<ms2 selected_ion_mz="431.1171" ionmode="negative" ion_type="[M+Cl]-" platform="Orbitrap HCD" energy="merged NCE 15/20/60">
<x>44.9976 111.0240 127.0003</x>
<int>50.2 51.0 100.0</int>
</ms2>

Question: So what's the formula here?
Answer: C22H21FN2O4
Question: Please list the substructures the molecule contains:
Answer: ester, amide, methoxy, benzene ring, indole, pyrrolidine, aryl fluoride
Question: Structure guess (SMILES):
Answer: COC(=O)C1CC(Oc2ccccc2F)CN1C(=O)Cc1c[nH]c2ccccc12
